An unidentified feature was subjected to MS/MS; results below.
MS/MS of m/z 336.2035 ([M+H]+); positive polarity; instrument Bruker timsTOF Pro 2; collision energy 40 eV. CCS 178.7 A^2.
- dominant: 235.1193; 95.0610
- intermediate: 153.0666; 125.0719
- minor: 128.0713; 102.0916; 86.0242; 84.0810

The [M+H]+ assignment implies a neutral mass of 336.2035 - 1.0073 = 335.1962 Da.
There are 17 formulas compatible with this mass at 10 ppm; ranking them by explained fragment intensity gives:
C16H25N5O3 +1.4 ppm, 100%
C10H26N9O2P +4.5 ppm, 100%
C11H26ClN9O +4.0 ppm, 99%
Candidate C16H25N5O3 preferred (+1.4 ppm, RDBE 7); candidates such as C10H26N9O2P achieve the same coverage only with more heteroatom kinds.
Interpreting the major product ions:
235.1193 C11H15N4O2+, loss of C5H11NO
153.0666 C7H9N2O2+, loss of C9H17N3O
125.0719 C6H9N2O+, loss of C10H17N3O2
95.0610 C5H7N2+, loss of C11H19N3O3
86.0242 C3H4NO2+, loss of C13H22N4O
Fragment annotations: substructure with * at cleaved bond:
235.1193 *C(=O)NC1CCCN(Cc2nccn2C)C1=O
153.0666 *CN1CCCC(NC(*)=O)C1=O
95.0610 *Cc1nccn1C
The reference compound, C1C(O)CC(C)N1C(=O)NC1CCCN(Cc2nccn2C)C1=O, has the formula C16H25N5O3.
